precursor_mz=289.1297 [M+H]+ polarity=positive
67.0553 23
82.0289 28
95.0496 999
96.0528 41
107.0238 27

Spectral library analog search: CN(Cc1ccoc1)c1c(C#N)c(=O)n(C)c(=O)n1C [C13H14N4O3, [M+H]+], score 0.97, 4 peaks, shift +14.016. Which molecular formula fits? C14H16N4O3. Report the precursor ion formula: C14H17N4O3+. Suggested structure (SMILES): Cc1occc1CN(C)c1c(C#N)c(=O)n(C)c(=O)n1C. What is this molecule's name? 1,3-dimethyl-6-{methyl[(2-methylfuran-3-yl)methyl]amino}-2,4-dioxo-1,2,3,4-tetrahydropyrimidine-5-carbonitrile. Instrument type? Bruker timsTOF Pro 2. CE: 60 eV. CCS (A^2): 232.3.
